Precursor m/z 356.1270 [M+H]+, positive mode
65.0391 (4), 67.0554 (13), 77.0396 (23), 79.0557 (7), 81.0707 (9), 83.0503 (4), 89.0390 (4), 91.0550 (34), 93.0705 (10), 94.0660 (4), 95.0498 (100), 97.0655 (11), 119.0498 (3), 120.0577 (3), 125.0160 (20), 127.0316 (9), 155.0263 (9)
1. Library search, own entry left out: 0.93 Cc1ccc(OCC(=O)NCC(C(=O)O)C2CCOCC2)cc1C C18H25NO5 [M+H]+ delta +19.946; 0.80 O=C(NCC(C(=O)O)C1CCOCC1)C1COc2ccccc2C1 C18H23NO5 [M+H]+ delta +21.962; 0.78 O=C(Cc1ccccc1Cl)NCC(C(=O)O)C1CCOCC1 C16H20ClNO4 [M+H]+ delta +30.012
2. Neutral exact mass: 355.1187
3. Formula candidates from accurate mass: C13H23F2N3O2S2 (-0.7 ppm), C17H22ClNO5 (+3.0 ppm), C12H22FN3O6S (-4.5 ppm); 79 CHNOPSFCl formulas within 10 ppm
4. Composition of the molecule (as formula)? C17H22ClNO5
5. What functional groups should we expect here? carboxylic acid, amide, benzene ring, aryl chloride
6. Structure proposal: Cc1ccc(Cl)c(OCC(=O)NCC(C(=O)O)C2CCOCC2)c1
7. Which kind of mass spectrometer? Bruker timsTOF Pro 2
8. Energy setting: 60 eV
9. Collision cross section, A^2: 182.2
